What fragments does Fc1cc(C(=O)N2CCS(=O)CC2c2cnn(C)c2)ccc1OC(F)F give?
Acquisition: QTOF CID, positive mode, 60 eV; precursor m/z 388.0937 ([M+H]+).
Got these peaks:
107.061 [3]
108.069 [4] "C6H8N2+"
109.077 [5]
111.025 [9]
139.020 [100] "C7H4FO2+"
182.062 [3]
189.016 [31] "C8H4F3O2+"
Collision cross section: 191.4
